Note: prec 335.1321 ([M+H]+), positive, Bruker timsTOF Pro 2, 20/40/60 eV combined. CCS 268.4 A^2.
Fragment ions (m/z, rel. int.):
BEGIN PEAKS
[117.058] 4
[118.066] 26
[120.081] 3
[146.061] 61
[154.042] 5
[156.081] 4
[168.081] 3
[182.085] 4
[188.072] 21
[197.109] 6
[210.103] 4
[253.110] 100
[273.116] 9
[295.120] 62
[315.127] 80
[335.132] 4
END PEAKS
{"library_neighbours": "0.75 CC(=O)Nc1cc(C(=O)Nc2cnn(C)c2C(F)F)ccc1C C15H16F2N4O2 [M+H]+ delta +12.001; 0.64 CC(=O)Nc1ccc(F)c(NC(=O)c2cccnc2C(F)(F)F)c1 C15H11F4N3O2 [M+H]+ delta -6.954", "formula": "C16H16F2N4O2", "fragments": "315.127 C16H16FN4O2+, 295.120 C16H15N4O2+, 210.103 C13H12N3+, 188.072 C11H10NO2+, 120.081 C8H10N+", "smiles": "CC(=O)N1CCc2cc(C(=O)Nc3c(C(F)F)n[nH]c3C)ccc21"}
